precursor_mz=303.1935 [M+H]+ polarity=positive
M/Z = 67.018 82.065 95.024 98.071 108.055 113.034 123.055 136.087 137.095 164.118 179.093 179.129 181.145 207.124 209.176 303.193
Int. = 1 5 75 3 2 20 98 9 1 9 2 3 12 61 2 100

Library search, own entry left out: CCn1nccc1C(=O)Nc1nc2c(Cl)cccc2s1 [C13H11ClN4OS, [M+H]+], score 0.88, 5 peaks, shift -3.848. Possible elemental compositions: C12H23FN6O2 (-1.4 ppm), C15H22N6O (+2.4 ppm), C13H27N4O2P (-3.1 ppm), C14H27ClN4O (-3.7 ppm), C15H30N2S2 (+3.9 ppm); 8 CHNOPSFCl formulas within 5 ppm. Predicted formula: C15H22N6O. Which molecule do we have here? 1-(1-ETHYL-1H-PYRAZOLE-5-CARBONYL)-4-(4-ETHYL-4H-1,2,4-TRIAZOL-3-YL)PIPERIDINE. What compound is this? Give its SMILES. CCn1cnnc1C1CCN(C(=O)c2ccnn2CC)CC1. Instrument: Orbitrap ID-X, MSn scans merged into one pseudo-MS2. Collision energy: merged NCE 20/30/40/45/60.
